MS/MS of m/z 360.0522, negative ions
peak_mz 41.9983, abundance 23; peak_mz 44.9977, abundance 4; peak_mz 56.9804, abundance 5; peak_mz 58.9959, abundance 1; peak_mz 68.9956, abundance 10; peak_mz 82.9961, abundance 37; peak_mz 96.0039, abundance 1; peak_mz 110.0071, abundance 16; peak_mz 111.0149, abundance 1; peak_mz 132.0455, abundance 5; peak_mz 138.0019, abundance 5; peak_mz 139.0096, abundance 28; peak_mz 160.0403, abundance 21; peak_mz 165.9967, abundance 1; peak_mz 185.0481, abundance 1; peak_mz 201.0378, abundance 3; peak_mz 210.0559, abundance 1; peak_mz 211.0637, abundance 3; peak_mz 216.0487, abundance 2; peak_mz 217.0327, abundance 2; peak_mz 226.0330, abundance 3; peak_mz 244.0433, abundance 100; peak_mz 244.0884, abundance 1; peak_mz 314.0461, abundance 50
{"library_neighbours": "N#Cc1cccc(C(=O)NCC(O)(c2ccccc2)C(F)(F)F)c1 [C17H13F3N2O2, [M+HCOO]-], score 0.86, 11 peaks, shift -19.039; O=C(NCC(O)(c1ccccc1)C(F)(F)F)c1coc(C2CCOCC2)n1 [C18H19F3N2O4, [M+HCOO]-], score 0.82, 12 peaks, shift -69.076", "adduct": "[M+HCOO]-", "formula": "C14H12F3NO2S", "fragments": "314.0461 C14H11F3NO2S-; 244.0433 C13H10NO2S-; 160.0403 C9H6NO2-; 139.0096 C6H5NOS-; 110.0071 C5H4NS-; 82.9961 C4H3S-; 68.9956 CF3-; 41.9983 CNO-", "groups": "amide, alcohol, benzene ring, thiophene, trifluoromethyl", "smiles": "N(CC(O)(c1ccccc1)C(F)(F)F)C(=O)c1ccsc1", "instrument": "Orbitrap ID-X, MSn scans merged into one pseudo-MS2", "collision_energy": "stepped or merged NCE 15/20/40/60"}
